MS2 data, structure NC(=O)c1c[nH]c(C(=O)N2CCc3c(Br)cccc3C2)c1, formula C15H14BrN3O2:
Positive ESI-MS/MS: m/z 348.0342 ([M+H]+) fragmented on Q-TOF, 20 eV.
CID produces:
m/z,I(rel),Ion
94.029,4,C5H4NO+
116.061,5,C9H8+
120.009,6,C6H2NO2+
137.035,84,C6H5N2O2+
159.069,29,C10H9NO+
194.982,5,C9H8Br+
212.008,100,C9H11BrN+
237.986,48,C10H9BrNO+
305.026,17,
307.025,22,
307.033,3,C13H14BrN3O+
348.033,100,C15H15BrN3O2+
